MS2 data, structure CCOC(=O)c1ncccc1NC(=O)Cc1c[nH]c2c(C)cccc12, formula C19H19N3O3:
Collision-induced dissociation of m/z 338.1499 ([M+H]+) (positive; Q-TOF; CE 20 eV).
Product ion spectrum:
(121.0404 7) <C6H5N2O+>;(139.0511 3) <C6H7N2O2+>;(144.0817 45) <C10H10N+>;(167.0823 100) <C8H11N2O2+>;(292.1079 18) <C17H14N3O2+>;(338.1497 10) <C19H20N3O3+>
